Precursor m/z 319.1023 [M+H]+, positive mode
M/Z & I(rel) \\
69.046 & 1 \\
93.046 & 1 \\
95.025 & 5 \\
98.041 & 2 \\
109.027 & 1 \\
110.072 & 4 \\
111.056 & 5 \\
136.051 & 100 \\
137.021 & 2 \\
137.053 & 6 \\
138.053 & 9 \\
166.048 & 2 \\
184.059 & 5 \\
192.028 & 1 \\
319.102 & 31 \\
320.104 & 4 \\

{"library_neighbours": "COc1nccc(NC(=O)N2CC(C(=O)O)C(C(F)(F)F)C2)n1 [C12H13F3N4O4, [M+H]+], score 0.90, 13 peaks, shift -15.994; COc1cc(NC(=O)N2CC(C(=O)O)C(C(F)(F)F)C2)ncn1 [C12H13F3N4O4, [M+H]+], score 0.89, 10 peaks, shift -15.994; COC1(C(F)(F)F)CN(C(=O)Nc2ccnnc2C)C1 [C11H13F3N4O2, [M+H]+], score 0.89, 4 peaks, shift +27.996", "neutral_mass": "318.0940", "candidate_formulas": "C11H18ClF3N2O3 (-2.5 ppm), C8H19ClN4O7 (+2.5 ppm), C12H13F3N4O3 (+3.3 ppm), C10H24ClN2O3PS (+5.2 ppm), C12H16ClF5N2 (+8.8 ppm); 63 CHNOPSFCl formulas within 10 ppm", "formula": "C12H13F3N4O3", "smiles": "Cc1nccc(NC(=O)N2CC(C(=O)O)C(C(F)(F)F)C2)n1", "name": "(3S,4S)-1-[(2-methylpyrimidin-4-yl)carbamoyl]-4-(trifluoromethyl)pyrrolidine-3-carboxylic acid", "instrument": "Bruker timsTOF Pro 2", "collision_energy": "20/40/60 eV combined", "ccs": "171.2"}
